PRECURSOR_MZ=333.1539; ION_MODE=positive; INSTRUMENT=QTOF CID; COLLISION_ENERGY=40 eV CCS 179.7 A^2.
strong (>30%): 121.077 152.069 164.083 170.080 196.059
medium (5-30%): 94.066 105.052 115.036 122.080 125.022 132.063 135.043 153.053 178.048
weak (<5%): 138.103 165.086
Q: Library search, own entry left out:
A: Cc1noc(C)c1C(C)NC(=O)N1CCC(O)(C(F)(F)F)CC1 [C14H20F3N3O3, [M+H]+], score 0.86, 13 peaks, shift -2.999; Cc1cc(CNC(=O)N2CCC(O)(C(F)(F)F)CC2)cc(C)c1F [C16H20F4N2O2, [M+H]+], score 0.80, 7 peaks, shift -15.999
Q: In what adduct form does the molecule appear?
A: [M+H]+
Q: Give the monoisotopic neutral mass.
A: 332.1460
Q: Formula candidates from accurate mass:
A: C9H25FN6O2S2 (+0.5 ppm), C14H19F3N4O2 (+1.8 ppm), C12H24F3N2O3P (-3.1 ppm), C13H24ClF3N2O2 (-3.7 ppm), C12H24N6OS2 (+4.0 ppm); 52 CHNOPSFCl formulas within 10 ppm
Q: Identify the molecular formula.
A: C14H19F3N4O2
Q: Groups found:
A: alcohol; urea; piperidine; pyrazole; trifluoromethyl
Q: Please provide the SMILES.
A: O=C(NC1CCc2[nH]ncc2C1)N1CCC(O)(C(F)(F)F)CC1
Q: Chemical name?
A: 4-hydroxy-N-(4,5,6,7-tetrahydro-1H-indazol-5-yl)-4-(trifluoromethyl)piperidine-1-carboxamide
